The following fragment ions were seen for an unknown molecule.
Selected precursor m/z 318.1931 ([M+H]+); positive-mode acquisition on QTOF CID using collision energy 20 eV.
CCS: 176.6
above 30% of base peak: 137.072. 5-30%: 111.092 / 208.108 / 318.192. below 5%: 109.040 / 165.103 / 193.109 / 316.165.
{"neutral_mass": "317.1852", "precursor_ion": "C16H24N5O2+", "fragments": "208.108 C10H14N3O2+, 165.103 C9H13N2O+, 137.072 C7H9N2O+, 111.092 C6H11N2+", "formula": "C16H23N5O2", "rdbe": "8", "groups": "amide; pyrazole", "smiles": "CCn1ncc(C(=O)NC2CCC(Cc3nnc(C)o3)C2)c1C"}
